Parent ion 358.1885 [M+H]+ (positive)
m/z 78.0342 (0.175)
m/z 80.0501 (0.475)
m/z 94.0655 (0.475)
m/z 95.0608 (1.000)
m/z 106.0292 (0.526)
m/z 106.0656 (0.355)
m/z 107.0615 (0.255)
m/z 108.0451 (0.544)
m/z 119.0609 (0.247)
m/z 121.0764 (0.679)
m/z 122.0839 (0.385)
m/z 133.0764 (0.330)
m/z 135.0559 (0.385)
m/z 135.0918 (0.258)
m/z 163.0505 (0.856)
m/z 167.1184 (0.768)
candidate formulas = C16H28N3O4P (-1.5 ppm), C18H23N5O3 (+3.2 ppm), C13H29FN3O5P (-4.7 ppm), C12H24N9O2P (+6.1 ppm), C16H33Cl2NO3 (-7.1 ppm); 44 CHNOPSFCl formulas within 10 ppm
formula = C18H23N5O3
smiles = CNC(=O)c1ccc(C(=O)NCC2CCCOC2c2ccnn2C)cn1
name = N2-methyl-N5-{[(2R,3S)-2-(1-methyl-1H-pyrazol-5-yl)oxan-3-yl]methyl}pyridine-2,5-dicarboxamide
instrument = Bruker timsTOF Pro 2
collision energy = 60 eV
ccs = 181.4
